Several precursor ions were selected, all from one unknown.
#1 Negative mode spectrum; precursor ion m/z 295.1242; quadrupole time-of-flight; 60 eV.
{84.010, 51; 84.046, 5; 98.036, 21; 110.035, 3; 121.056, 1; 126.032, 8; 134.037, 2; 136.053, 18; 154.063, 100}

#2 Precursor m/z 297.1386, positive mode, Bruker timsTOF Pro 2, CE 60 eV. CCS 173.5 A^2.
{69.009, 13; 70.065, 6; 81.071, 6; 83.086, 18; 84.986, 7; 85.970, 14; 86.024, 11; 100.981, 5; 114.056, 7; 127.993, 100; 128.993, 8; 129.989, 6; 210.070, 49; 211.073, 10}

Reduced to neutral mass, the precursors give 296.1315 from 295.1242 as [M-H]-, 296.1313 from 297.1386 as [M+H]+.
Deduce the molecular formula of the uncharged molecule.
C13H20N4O2S
Write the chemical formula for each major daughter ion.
from the [M-H]- precursor, 84.046 C4H6NO-; 84.010 C3H2NO2-
Which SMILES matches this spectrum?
O=C(Nc1nnc(C2CCCCC2)s1)N1CCC(O)C1
